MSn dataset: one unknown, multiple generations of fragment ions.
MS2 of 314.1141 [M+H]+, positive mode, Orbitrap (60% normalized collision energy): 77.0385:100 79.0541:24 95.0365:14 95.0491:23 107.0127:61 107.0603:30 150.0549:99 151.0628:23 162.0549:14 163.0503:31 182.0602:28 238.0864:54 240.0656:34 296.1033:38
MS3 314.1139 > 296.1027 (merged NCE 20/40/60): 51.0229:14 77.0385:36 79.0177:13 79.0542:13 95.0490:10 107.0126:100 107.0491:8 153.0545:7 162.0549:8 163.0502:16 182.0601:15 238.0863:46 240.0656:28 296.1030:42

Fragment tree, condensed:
C16H16N3O4+ -(H2O)-> C16H14N3O3+
- Elemental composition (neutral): C16H15N3O4
- Annotation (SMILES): O1CCOc2ccc(NC(=O)c3cc4c(nn3)CCOC4)cc21
